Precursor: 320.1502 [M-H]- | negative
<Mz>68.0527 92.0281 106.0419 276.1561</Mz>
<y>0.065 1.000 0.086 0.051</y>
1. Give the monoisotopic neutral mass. 321.1576
2. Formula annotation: C17H23NO5
3. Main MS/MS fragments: 106.0419 C7H6O-, 92.0281 C6H4O-
4. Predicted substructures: carboxylic acid, alcohol, tertiary amine, benzene ring, morpholine
5. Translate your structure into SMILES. O=C(O)c1ccc(OCC(O)CN2CCOCC23CCC3)cc1
6. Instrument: Bruker timsTOF Pro 2
7. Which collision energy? 40 eV
8. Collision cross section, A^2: 189.3
